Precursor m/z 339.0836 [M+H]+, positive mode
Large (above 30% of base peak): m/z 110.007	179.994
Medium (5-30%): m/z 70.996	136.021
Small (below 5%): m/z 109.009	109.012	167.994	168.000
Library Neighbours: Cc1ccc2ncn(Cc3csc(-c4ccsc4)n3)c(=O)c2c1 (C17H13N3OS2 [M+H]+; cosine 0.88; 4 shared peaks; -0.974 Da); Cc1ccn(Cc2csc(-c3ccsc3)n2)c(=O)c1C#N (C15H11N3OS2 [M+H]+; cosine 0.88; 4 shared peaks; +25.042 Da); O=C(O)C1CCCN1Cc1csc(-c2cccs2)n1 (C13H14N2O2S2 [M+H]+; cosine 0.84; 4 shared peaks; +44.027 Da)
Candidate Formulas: C15H18N2O3S2 (+1.3 ppm), C12H14ClF3N4O2 (+1.7 ppm), C12H23Cl2F2O2P (-5.2 ppm), C10H18F3O7P (+6.2 ppm), C16H19O4PS (+6.4 ppm); 107 CHNOPSFCl formulas within 10 ppm
Formula: C15H18N2O3S2
Fragments: 179.994 C8H6NS2+, 136.021 C7H6NS+, 110.007 C5H4NS+
Groups: ester; methoxy; tertiary amine; morpholine; thiophene; thiazole
Smiles: COC(=O)C1CN(Cc2cnc(-c3cccs3)s2)CC(C)O1
Instrument: Bruker timsTOF Pro 2
Collision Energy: 60 eV
Ccs: 239.9
